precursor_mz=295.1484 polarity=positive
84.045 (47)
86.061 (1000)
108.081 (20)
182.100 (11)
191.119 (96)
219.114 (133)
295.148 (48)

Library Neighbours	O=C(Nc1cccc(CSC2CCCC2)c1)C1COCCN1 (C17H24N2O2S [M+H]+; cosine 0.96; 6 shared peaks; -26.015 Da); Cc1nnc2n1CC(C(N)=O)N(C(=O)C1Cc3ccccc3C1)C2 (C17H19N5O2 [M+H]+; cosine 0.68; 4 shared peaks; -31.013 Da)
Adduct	[M+H]+
Neutral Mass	294.1402
Formula	C15H22N2O2S
Precursor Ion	C15H23N2O2S+
Fragments	219.114 C12H15N2O2+, 191.119 C11H15N2O+, 86.061 C4H8NO+, 84.045 C4H6NO+
Groups	amide, secondary amine, thioether, benzene ring, morpholine
Name	N-{3-[(propan-2-ylsulfanyl)methyl]phenyl}morpholine-3-carboxamide
Smiles	CC(C)SCc1cccc(NC(=O)C2COCCN2)c1
Instrument	Bruker timsTOF Pro 2
Collision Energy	20 eV
Ccs	171.9
